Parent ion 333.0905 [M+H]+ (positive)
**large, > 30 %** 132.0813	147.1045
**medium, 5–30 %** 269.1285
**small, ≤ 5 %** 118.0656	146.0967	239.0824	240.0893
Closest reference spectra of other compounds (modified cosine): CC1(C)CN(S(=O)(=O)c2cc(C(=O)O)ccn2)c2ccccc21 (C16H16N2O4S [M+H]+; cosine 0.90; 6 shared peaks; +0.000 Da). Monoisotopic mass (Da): 332.0831. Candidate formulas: C16H16N2O4S (+0.4 ppm), C9H10F6N6O (+3.6 ppm), C16H16F4OS (-7.8 ppm); 87 CHNOPSFCl formulas within 10 ppm. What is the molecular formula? C16H16N2O4S. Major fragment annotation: 147.1045 C10H13N+; 132.0813 C9H10N+. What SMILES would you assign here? CCc1ccc2c(c1)CCN2S(=O)(=O)c1cc(C(=O)O)ccn1. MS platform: Bruker timsTOF Pro 2. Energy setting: stepped 20/40/60 eV. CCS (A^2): 260.4.
